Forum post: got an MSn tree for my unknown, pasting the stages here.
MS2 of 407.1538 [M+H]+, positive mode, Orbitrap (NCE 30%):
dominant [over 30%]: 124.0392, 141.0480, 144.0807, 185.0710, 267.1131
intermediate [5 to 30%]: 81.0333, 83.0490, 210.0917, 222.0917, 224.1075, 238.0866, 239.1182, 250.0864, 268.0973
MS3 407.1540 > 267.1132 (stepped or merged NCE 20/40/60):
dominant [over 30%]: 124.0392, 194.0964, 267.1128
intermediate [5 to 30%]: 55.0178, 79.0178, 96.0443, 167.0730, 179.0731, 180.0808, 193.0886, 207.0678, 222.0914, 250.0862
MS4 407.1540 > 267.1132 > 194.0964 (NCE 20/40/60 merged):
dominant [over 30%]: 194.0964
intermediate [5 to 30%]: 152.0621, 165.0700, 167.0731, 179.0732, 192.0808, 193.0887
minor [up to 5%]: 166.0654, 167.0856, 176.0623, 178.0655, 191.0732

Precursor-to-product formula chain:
C22H23N4O2S+ -(C6H8N2S)-> C16H15N2O2+
formula	C22H22N4O2S
name	5-{[(4,6-dimethylpyrimidin-2-yl)sulfanyl]methyl}-N-[2-(1H-indol-3-yl)ethyl]furan-2-carboxamide
smiles	c1cccc2c(CCNC(=O)c3ccc(CSc4nc(C)cc(C)n4)o3)c[nH]c12
